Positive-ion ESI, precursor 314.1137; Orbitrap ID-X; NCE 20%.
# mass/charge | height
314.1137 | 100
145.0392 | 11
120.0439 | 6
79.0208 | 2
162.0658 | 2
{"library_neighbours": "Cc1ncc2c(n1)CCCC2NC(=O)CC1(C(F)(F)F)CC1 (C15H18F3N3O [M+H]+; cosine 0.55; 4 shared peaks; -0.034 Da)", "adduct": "[M+H]+", "candidate_formulas": "C16H15N3O4 (+0.5 ppm), C16H21ClFNS (-1.0 ppm), C10H21Cl2N5O2 (-2.6 ppm), C9H12F5N7 (-3.2 ppm), C12H22F2NO2PS (-4.1 ppm); 23 CHNOPSFCl formulas within 5 ppm", "formula": "C16H15N3O4", "fragments": "145.0392 C8H5N2O+", "groups": "carboxylic acid; ester; guanidine; benzene ring", "smiles": "O(C(=O)c1ccc(N=C(N)N)cc1)c1ccc(CC(=O)O)cc1"}
